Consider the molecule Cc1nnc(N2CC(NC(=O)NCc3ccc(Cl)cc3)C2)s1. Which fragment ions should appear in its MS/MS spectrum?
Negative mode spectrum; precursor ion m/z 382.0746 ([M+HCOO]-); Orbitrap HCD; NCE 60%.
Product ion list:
Major, 30-100%: m/z 41.9983 [CNO-]	44.9979
Moderate, 5-30%: m/z 57.9755	74.0068	96.0567 [C4H6N3-]	113.0055 [C3H3N3S-]	169.0556 [C6H9N4S-]
Minor, 0-5%: m/z 114.0132 [C3H4N3S-]
